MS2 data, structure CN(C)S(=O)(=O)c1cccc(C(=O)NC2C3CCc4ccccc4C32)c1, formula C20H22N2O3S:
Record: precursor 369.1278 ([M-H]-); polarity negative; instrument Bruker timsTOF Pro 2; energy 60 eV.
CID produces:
[63.9623, 0.24] [64.9702, 0.13] [108.0125, 1.00] [131.0390, 0.03] [139.9944, 0.04]
[152.0505, 0.03] [156.0839, 0.03] [260.1085, 0.04]
